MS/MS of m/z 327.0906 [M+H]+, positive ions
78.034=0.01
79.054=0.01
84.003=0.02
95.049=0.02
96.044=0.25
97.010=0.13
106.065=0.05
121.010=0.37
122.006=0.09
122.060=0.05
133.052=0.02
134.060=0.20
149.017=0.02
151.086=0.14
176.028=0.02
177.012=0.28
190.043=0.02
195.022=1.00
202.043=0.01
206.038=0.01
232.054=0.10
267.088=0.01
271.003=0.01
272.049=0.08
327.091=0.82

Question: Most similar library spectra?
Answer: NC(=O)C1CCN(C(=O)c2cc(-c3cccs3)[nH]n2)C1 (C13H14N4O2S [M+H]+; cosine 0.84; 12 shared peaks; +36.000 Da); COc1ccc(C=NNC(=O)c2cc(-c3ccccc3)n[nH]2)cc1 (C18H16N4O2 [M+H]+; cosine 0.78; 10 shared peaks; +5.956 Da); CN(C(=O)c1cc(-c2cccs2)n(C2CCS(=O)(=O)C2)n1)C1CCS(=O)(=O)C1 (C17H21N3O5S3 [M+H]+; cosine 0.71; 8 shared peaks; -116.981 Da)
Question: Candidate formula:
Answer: C16H14N4O2S
Question: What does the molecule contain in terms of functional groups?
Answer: amide; pyridine; thiophene; pyrazole
Question: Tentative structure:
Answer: O=C(c1cc(-c2cccs2)[nH]n1)N1CC(Oc2cccnc2)C1
Question: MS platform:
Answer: Orbitrap ID-X
Question: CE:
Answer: NCE 20/30/60 merged
